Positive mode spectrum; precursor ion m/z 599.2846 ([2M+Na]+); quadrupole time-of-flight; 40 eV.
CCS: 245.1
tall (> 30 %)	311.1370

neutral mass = 288.1474
formula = C16H20N2O3
